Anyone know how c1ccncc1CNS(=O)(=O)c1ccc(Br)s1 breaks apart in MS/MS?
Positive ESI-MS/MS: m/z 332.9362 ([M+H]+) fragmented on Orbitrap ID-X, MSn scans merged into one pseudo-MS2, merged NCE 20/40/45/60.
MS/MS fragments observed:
m/z 52.0307 : 3 | 53.0385 : 9 | 65.0384 : 3 | 79.0414 : 38 | 80.0494 : 24 | 92.0493 : 9 | 93.0571 : 3 | 107.0602 : 47 | 108.0680 : 25 | 111.0312 : 4 | 171.0223 : 2 | 332.9358 : 100
